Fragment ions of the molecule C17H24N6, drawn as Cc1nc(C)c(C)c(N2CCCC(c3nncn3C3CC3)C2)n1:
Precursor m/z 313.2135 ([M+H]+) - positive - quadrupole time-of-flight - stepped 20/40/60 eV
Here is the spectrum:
{120.0561, 2};
{121.0766, 2};
{122.0734, 8};
{134.0718, 6};
{135.0795, 3};
{136.0877, 5};
{148.0874, 4};
{150.1030, 3};
{160.0874, 5};
{161.0941, 2};
{162.1024, 2};
{164.1187, 3};
{176.1186, 43};
{204.1503, 3};
{313.2142, 100}
